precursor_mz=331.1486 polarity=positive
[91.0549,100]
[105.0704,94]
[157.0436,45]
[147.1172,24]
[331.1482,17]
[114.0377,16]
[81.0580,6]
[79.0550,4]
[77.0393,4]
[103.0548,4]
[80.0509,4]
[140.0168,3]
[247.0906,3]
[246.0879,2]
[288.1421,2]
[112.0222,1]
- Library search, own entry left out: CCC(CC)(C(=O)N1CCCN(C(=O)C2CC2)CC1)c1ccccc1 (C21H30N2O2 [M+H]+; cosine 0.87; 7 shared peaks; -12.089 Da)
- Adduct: [M+H]+
- Formulas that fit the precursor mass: C15H23FN2O3S (-0.1 ppm), C18H22N2O2S (+3.4 ppm), C10H18F4N6O2 (-4.3 ppm), C13H20F2N6S (-7.6 ppm), C11H19FN8OS (+8.1 ppm); 57 CHNOPSFCl formulas within 10 ppm
- Which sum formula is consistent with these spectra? C18H22N2O2S
- Ion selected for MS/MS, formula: C18H23N2O2S+
- Label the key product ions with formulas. 157.0436 C6H9N2OS+, 147.1172 C11H15+, 114.0377 C5H8NS+, 103.0548 C8H7+, 91.0549 C7H7+, 79.0550 C6H7+, 77.0393 C6H5+
- Any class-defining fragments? 91.0549 = benzyl/tropylium, 77.0393 = phenyl
- In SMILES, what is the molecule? CCC(C)C(C(=O)Nc1cc(C(N)=O)sc1C)c1ccccc1
- MS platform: Bruker timsTOF Pro 2
- Which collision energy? stepped 20/40/60 eV
- Collision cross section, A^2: 189.2
